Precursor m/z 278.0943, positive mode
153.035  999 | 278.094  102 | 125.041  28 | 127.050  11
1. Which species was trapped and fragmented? [M+H]+
2. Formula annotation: C13H12FN3O3
3. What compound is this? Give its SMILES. COc1cc(C(=O)Nc2cc(C)[nH]c(=O)n2)ccc1F
4. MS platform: Bruker timsTOF Pro 2
5. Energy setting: 20 eV
